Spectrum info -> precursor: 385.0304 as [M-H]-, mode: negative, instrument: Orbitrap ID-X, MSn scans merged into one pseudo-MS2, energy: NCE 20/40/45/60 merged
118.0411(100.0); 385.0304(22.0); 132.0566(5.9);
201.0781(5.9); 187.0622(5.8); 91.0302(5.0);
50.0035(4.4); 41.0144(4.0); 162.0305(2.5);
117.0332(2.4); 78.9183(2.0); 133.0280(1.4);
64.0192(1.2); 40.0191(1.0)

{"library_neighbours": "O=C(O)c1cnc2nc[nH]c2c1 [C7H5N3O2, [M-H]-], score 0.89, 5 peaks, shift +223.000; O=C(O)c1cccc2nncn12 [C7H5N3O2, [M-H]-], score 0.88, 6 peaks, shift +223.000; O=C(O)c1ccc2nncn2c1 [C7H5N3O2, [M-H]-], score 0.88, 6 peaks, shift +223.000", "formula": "C17H15BrN4O2", "diagnostic_ions": "78.9183 = bromide", "rdbe": "12", "smiles": "c1cc2[nH]cnc2nc1C(=O)N1CCOC(c2ccc(Br)cc2)C1"}
